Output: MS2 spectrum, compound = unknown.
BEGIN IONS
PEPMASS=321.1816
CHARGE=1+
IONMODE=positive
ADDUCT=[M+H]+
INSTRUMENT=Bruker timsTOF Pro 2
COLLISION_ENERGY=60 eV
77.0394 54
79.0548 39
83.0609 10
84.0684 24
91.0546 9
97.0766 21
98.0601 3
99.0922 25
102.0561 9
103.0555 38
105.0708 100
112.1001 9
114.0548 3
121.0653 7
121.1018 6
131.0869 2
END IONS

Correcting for [M+H]+, the parent compound comes out at 321.1816 - 1.0073 = 320.1743 Da.
Only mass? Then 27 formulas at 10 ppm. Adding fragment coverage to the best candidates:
C17H24N2O4 +2.2 ppm, 100%
C15H21FN6O -5.5 ppm, 98%
C10H21FN8O3 +7.1 ppm, 100%
C12H22F2N6O2 -9.1 ppm, 100%
C15H23F3N2O2 +9.9 ppm, 100%
Tie-break: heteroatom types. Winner C17H24N2O4 (+2.2 ppm, RDBE 7); runner-up C10H21FN8O3 needs more element kinds.
Subformula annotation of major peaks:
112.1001 C6H12N2+, loss of C11H13O4
105.0708 C8H9+, loss of C9H16N2O4
103.0555 C8H7+, loss of C9H18N2O4
99.0922 C5H11N2+, loss of C12H14O4
97.0766 C5H9N2+, loss of C12H16O4
84.0684 C4H8N2+, loss of C13H17O4
83.0609 C4H7N2+, loss of C13H18O4
79.0548 C6H7+, loss of C11H18N2O4
77.0394 C6H5+, loss of C11H20N2O4; phenyl
The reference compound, Cc1ccc(C)c(OC(C)C(=O)N2CCN(CC(=O)O)CC2)c1, has the formula C17H24N2O4.
